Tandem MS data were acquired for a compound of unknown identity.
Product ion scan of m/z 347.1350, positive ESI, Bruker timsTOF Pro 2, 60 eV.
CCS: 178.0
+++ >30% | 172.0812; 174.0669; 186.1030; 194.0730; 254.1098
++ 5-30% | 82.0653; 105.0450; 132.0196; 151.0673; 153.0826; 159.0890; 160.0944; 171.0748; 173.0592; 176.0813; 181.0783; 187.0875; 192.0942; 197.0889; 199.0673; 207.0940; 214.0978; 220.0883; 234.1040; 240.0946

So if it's [M+H]+, the molecule itself is 347.1350 - 1.0073 = 346.1277 Da.
77 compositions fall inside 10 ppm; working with C14H20F2N4O2S (+0.6 ppm; RDBE 6).
Proposed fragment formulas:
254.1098 C12H14F2N3O+, loss of C2H7NOS
240.0946 C11H12F2N3O+, loss of C3H9NOS
234.1040 C12H13FN3O+, loss of C2H8FNOS
220.0883 C11H11FN3O+, loss of C3H10FNOS
199.0673 C9H9F2N2O+, loss of C5H12N2OS
176.0813 C9H10N3O+, loss of C5H11F2NOS
153.0826 C8H10FN2+, loss of C6H11FN2O2S
Answer: C14H20F2N4O2S, CSCCC(NC(=O)c1c(C(F)F)nc2n1CCCC2)C(N)=O
